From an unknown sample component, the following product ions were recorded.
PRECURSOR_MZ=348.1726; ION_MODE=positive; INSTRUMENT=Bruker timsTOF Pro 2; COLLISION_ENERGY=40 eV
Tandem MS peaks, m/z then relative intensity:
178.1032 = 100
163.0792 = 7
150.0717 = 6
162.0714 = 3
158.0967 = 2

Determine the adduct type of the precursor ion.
[M+H]+
What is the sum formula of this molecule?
C18H22FN3O3
Putative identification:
8-fluoro-1-{[5-(3-methoxyoxolan-3-yl)-1,3,4-oxadiazol-2-yl]methyl}-7-methyl-1,2,3,4-tetrahydroquinoline
Please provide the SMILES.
COC1(c2nnc(CN3CCCc4ccc(C)c(F)c43)o2)CCOC1
